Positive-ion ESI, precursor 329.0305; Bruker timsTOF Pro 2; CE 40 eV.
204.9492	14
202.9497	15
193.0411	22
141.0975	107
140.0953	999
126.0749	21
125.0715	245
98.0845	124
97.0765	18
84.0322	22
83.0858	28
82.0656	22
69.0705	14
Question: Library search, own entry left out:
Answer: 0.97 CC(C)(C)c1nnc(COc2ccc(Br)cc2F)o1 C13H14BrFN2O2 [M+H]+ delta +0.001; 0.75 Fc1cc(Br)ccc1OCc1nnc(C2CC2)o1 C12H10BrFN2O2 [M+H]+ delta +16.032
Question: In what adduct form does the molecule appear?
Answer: [M+H]+
Question: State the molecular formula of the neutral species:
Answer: C13H14BrFN2O2
Question: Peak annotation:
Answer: 140.0953 C7H12N2O+; 98.0845 C5H10N2+
Question: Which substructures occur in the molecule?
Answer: benzene ring, aryl fluoride, aryl bromide
Question: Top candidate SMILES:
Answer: CC(C)(C)c1nnc(COc2ccc(F)cc2Br)o1
Question: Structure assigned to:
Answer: 2-[(2-bromo-4-fluorophenoxy)methyl]-5-tert-butyl-1,3,4-oxadiazole
